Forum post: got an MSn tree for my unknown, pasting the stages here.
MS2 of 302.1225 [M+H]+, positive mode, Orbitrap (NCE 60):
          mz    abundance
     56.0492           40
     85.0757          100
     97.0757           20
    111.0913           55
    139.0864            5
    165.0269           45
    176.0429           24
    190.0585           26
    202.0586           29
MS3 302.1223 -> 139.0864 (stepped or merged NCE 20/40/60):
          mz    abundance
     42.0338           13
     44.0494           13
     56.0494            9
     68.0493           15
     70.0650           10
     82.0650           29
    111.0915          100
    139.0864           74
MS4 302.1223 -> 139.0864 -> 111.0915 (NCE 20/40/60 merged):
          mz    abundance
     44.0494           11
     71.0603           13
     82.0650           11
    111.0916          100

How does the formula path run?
C12H15F3N5O+ -(C5H4F3N3)-> C7H11N2O+ -(CO)-> C6H11N2+
FORMULA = C12H14F3N5O
SMILES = O=C1CN(C2CN(c3nccc(C(F)(F)F)n3)C2)CCN1
